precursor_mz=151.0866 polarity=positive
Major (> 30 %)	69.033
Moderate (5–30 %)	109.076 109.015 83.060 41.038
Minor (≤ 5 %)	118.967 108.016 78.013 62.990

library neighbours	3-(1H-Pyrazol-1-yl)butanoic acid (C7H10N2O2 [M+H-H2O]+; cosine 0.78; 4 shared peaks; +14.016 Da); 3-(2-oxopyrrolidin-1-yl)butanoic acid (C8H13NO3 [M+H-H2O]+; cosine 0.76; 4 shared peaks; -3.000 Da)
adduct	[M+H-H2O]+
candidate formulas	C8H12N2O2 (+0.1 ppm)
formula	C8H12N2O2
rdbe	4
smiles	Cc1ccn(CC(C)C(=O)O)n1
instrument	Orbitrap ID-X
collision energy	30% (normalized)
